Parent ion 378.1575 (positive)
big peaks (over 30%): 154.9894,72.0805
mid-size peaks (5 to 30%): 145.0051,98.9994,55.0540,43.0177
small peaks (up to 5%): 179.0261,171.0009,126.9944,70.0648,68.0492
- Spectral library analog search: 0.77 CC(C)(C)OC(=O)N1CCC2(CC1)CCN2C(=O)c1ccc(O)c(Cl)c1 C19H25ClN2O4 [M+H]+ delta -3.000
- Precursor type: [M+H]+
- Molecular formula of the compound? C19H24ClN3O3
- Which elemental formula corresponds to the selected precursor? C19H25ClN3O3+
- Assign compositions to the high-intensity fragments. 154.9894 C7H4ClO2+; 98.9994 C5H4Cl+; 72.0805 C4H10N+; 55.0540 C4H7+; 43.0177 C2H3O+
- Known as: 5-chloro-N-[1-(3-cyclopropyl-1,2,4-oxadiazol-5-yl)-2-methylpropyl]-2-(propan-2-yloxy)benzamide
- Structure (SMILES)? CC(C)Oc1ccc(Cl)cc1C(=O)NC(c1nc(C2CC2)no1)C(C)C
- MS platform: Orbitrap ID-X
- CE: 60% (normalized)
